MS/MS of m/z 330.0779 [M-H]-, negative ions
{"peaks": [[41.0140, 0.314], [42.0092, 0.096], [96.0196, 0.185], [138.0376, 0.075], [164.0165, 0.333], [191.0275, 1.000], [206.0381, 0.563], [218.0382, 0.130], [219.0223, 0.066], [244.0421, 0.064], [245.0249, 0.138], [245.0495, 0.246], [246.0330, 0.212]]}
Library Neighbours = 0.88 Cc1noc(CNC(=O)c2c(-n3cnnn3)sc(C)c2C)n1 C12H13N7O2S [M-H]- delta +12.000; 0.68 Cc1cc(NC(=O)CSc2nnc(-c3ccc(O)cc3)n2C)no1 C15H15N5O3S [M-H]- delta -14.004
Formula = C13H13N7O2S
Fragments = 219.0223 C10H7N2O2S-, 138.0376 C7H8NS-, 41.0140 CHN2-
Smiles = Cc1noc(CNC(=O)c2c(-n3cnnn3)sc3c2CCC3)n1
Instrument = Orbitrap ID-X
Collision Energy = NCE 30
